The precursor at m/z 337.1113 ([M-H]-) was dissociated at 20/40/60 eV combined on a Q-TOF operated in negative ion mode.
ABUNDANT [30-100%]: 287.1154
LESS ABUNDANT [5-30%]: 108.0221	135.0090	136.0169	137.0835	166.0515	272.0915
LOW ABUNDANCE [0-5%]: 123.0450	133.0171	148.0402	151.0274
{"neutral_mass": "338.1190", "formula": "C15H16F2N4O3", "fragments": "287.1154 C14H15N4O3-; 272.0915 C13H12N4O3-; 137.0835 C6H9N4-", "rdbe": "9", "groups": "amide; methoxy; benzene ring", "smiles": "COc1ccc(C(=O)NC2CCc3ncnn3C2)c(OC(F)F)c1"}
